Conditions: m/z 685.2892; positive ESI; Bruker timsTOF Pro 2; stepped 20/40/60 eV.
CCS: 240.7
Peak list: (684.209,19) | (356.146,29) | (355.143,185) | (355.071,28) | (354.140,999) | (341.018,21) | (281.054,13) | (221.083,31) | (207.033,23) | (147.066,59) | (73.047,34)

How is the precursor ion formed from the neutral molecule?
[2M+Na]+
From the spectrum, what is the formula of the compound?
C18H19F2N3O
Candidate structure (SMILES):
CN(CCc1ccccn1)C1CCN(c2c(F)cccc2F)C1=O
